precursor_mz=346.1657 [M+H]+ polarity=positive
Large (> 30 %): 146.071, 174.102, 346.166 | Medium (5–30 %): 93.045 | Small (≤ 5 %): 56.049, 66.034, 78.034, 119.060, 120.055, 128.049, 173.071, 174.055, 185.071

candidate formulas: C11H25ClFN5O4 (+1.5 ppm), C20H19N5O (-1.6 ppm), C10H25FN5O5P (+2.0 ppm), C13H25F2NO7 (-4.3 ppm); 25 CHNOPSFCl formulas within 5 ppm
formula: C20H19N5O
precursor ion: C20H20N5O+
smiles: CCn1c(CCNC(=O)c2ccc3ccccc3n2)nc2cccnc21
instrument: Orbitrap ID-X, MSn scans merged into one pseudo-MS2
collision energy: merged NCE 20/30/40/45/60
